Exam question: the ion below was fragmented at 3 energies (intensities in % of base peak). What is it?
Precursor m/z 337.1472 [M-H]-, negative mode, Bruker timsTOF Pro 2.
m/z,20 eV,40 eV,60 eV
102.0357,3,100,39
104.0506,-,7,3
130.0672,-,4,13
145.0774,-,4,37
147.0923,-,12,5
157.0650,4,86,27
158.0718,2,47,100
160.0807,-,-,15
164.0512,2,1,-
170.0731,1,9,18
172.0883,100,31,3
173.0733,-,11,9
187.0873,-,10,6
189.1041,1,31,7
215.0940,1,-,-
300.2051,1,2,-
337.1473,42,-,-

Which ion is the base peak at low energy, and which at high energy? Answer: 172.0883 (C10H10N3-) and 158.0718 (C9H8N3-), respectively.
Fragments: 172.0883 C10H10N3-; 158.0718 C9H8N3-
Formula: C19H19FN4O
Smiles: Cc1nc(-c2ccccc2)n(CC(=O)NCCc2ccc(F)cc2)n1
